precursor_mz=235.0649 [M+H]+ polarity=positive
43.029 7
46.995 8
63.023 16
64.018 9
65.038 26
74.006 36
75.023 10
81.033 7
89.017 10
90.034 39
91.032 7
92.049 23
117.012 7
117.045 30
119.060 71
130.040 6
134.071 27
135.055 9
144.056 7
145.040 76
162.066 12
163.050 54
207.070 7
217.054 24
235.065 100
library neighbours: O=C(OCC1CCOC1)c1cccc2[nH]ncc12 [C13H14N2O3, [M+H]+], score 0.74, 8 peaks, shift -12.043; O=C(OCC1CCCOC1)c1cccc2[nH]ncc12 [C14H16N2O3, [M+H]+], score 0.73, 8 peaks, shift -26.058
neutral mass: 234.0575
candidate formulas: C10H10N4OS (+0.4 ppm), C11H16Cl2O (-0.8 ppm), C6H13ClF2N2O3 (-2.8 ppm), C7H11FN4O2S (-4.5 ppm); 8 CHNOPSFCl formulas within 5 ppm
formula: C10H10N4OS
precursor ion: C10H11N4OS+
neutral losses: H2O (water) to 217.054, CO (carbon monoxide) to 207.070
smiles: CSc1nc(=O)c(-c2ccccc2N)n[nH]1
instrument: Orbitrap ID-X, MSn scans merged into one pseudo-MS2
collision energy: NCE 20/30/40/60 merged
